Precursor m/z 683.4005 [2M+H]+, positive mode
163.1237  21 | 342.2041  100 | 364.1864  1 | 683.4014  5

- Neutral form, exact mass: 341.1964
- MolecularFormula: C17H23N7O
- Resolved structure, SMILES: CC1(C)CN(C(=O)c2nc3n(n2)CCCN3)C1c1nccn1C1CC1
- Instrument: Bruker timsTOF Pro 2
- Collision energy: 20 eV
- CCS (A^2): 256.0
